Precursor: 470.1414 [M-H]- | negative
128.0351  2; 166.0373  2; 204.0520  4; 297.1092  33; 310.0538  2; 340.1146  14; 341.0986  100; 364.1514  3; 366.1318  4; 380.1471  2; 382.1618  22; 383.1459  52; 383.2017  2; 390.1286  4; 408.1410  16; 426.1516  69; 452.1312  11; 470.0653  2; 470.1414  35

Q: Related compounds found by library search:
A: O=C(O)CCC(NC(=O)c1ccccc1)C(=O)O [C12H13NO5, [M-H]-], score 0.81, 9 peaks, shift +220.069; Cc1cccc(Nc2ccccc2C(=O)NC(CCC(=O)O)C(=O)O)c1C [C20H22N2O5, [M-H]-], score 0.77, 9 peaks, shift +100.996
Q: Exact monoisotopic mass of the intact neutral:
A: 471.1502
Q: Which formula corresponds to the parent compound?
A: C20H21N7O7
Q: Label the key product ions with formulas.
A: 426.1516 C19H20N7O5-, 383.1459 C18H19N6O4-, 341.0986 C15H13N6O4-
Q: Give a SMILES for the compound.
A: Nc1nc(=O)c2c([nH]1)NCC1CN(c3ccc(C(=O)NC(CCC(=O)O)C(=O)O)cc3)C(=O)N21
Q: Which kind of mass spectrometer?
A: Orbitrap ID-X
Q: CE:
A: NCE 30%
